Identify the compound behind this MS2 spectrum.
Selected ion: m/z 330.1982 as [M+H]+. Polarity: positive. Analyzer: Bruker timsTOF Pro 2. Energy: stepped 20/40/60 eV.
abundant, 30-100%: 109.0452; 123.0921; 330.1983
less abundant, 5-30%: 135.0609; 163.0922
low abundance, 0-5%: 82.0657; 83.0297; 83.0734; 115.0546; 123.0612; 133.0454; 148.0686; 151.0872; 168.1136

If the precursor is [M+H]+, then M = 330.1982 - 1.0073 = 329.1909 Da.
Accurate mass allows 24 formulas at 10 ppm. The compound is C19H24FN3O (+1.8 ppm, 9 rings plus double bonds).
Explained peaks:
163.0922 C11H12F+, loss of C8H13N3O
135.0609 C9H8F+, loss of C10H17N3O
123.0921 C7H11N2+, loss of C12H14FNO
109.0452 C7H6F+, loss of C12H19N3O; fluorobenzyl
Note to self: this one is Cc1n[nH]c(C)c1C(C)C(=O)NCC1(Cc2ccc(F)cc2)CC1, C19H24FN3O.
